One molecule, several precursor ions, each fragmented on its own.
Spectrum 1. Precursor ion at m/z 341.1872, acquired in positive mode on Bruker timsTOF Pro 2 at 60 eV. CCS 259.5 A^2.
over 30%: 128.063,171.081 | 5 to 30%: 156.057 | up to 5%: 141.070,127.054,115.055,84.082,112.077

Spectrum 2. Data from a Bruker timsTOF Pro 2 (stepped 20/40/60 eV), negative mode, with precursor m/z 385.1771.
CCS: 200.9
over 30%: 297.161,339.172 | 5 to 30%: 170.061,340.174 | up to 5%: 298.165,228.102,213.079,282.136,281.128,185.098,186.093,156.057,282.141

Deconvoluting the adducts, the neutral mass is 340.1799 from 341.1872 as [M+H]+, 340.1789 from 385.1771 as [M+HCOO]-.
Write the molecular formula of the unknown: C20H24N2O3. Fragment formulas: from the [M+HCOO]- precursor, 339.172 C20H23N2O3-, 297.161 C18H21N2O2-, 228.102 C14H14NO2-, 170.061 C11H8NO-. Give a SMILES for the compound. COc1ccc2cc(CNC(=O)C3CCCN(C(C)=O)C3)ccc2c1.
